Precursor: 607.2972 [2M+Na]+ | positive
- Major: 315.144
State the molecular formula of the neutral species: C14H20N4O3
Which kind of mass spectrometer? Bruker timsTOF Pro 2
Collision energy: 60 eV
Collision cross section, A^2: 261.7
